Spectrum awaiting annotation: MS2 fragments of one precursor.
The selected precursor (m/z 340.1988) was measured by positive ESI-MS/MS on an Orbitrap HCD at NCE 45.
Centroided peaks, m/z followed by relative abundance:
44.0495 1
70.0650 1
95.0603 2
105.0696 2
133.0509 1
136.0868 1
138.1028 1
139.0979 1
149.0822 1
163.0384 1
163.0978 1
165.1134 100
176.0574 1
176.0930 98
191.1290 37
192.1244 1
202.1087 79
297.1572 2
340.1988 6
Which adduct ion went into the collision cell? [M+H]+
Which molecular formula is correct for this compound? C16H21N9
Give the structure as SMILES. CN(C)c1cc(N2CCN(c3ncnc4c3cnn4C)CC2)ncn1
What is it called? N,N-dimethyl-6-(4-{1-methyl-1H-pyrazolo[3,4-d]pyrimidin-4-yl}piperazin-1-yl)pyrimidin-4-amine
